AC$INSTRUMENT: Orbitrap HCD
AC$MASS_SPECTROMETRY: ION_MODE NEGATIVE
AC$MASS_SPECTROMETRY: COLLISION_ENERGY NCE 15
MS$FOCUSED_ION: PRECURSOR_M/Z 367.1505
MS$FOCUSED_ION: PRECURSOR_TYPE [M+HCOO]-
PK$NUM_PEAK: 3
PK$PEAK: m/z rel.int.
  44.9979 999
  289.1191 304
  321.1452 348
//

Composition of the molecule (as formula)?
C16H22N2O5
Main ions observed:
321.1452 C16H21N2O5-, 289.1191 C15H17N2O4-, 44.9979 CHO2-
Characteristic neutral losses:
CH2O2 (formic acid from the adduct) to 321.1452
Which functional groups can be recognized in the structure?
ester, amide, methoxy, pyridine
Which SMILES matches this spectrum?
c1cnc(OC2CCOCC2)cc1C(=O)NCCCC(=O)OC
